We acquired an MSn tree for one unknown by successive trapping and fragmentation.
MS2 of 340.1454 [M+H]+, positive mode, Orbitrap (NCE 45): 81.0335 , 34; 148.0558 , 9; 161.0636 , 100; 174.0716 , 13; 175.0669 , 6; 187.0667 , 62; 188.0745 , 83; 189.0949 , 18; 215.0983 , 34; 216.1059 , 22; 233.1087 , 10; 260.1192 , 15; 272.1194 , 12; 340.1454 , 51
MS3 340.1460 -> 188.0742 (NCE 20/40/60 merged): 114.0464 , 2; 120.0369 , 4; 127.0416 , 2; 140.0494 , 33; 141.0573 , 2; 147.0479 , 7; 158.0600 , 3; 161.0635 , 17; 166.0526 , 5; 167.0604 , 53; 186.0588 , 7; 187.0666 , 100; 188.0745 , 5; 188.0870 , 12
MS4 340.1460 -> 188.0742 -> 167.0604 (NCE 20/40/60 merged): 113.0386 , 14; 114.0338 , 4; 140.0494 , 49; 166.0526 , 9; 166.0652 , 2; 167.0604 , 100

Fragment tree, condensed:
C19H19FN3O2+ -(C8H10NO2)-> C11H9FN2+ -(FH2)-> C11H7N2+
FORMULA: C19H18FN3O2
SMILES: C1CCC(C(=O)NCc2ccco2)N1c1ccnc2c(F)cccc12
